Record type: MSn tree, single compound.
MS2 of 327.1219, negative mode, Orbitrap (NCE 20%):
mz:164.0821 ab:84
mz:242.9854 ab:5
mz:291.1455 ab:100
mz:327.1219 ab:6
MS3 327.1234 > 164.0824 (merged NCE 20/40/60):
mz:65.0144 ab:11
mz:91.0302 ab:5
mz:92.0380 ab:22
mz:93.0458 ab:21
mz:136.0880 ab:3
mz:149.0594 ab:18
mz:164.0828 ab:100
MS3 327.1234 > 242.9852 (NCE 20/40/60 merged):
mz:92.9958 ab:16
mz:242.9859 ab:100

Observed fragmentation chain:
C14H20ClN4O3- -(C6H10ClNO2)-> C8H10N3O-
ADDUCT	[M+Cl]-
FORMULA	C14H20N4O3
SMILES	CN(C)C(=O)c1cc(NC(=O)NC2(C)CCOC2)ccn1
